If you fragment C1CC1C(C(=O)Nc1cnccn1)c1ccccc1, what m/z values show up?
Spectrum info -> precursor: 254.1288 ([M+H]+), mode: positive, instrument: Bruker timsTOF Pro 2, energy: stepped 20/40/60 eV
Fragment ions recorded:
69.045 3
79.030 4 C4H3N2+
91.055 73 C7H7+
96.056 100 C4H6N3+
103.055 2 C8H7+
115.055 11 C9H7+
116.062 13 C9H8+
122.035 25 C5H4N3O+
128.063 4 C10H8+
129.070 9 C10H9+
131.086 54 C10H11+
136.087 4 C7H10N3+
226.135 2 C14H16N3+
254.130 53 C15H16N3O+
CCS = 163.8
